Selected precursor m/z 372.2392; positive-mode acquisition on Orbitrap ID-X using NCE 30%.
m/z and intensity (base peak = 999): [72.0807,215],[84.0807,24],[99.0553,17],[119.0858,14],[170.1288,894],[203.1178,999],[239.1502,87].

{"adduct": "[M+H]+", "formula": "C20H29N5O2", "fragments": "239.1502 C11H19N4O2+, 203.1178 C12H15N2O+, 170.1288 C8H16N3O+, 72.0807 C4H10N+", "diagnostic_ions": "84.0807 = tetrahydropyridinium (piperidine type)", "groups": "tertiary amine; urea; benzene ring; piperidine", "smiles": "c1cccc2c1CN(CCNC(=O)N1CCC(N3CCNC3=O)CC1)CC2"}
